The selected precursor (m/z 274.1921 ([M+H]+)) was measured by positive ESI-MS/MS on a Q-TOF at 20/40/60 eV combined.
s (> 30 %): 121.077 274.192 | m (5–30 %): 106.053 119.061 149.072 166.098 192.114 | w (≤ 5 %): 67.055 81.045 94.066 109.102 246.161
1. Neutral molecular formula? C16H23N3O
2. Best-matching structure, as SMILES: O=C(NC1CCC12CCCC2)C1CCn2ccnc2C1
